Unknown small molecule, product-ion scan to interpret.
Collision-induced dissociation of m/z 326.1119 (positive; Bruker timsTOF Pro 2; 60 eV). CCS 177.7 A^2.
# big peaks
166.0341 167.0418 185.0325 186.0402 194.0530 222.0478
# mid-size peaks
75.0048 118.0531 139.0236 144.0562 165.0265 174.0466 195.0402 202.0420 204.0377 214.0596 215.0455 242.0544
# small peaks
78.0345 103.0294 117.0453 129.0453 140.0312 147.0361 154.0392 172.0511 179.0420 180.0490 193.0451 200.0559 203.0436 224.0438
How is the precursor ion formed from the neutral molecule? [M+H]+. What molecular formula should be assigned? C15H14F3N3O2. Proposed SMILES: O=C(c1ccc2nc(C(F)(F)F)cn2c1)N1CC2(CCCO2)C1.
